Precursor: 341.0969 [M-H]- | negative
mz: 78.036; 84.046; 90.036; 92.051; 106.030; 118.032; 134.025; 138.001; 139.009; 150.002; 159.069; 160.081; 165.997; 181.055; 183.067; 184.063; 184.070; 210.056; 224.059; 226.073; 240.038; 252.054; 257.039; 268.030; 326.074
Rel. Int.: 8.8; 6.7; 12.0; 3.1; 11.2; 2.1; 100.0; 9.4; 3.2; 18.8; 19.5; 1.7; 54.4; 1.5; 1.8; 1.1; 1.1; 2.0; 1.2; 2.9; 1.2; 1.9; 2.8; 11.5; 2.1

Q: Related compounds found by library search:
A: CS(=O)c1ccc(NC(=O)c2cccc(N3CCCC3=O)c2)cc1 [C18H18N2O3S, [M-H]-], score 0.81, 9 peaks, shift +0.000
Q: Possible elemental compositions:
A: C18H18N2O3S (+1.1 ppm), C9H19ClN6O6 (-3.8 ppm), C10H23ClN6OS2 (-6.3 ppm), C13H24FO5PS (-7.1 ppm), C10H16F6N2O4 (+8.0 ppm); 87 CHNOPSFCl formulas within 10 ppm
Q: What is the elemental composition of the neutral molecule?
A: C18H18N2O3S
Q: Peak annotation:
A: 165.997 C7H4NO2S-, 159.069 C10H9NO-, 150.002 C7H4NOS-
Q: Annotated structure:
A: CS(=O)c1ccc(NC(=O)c2cccc(NC(=O)C3CC3)c2)cc1
Q: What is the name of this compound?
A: 3-cyclopropaneamido-N-(4-methanesulfinylphenyl)benzamide
Q: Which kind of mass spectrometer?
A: Bruker timsTOF Pro 2
Q: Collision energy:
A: 60 eV
Q: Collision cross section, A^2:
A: 192.3
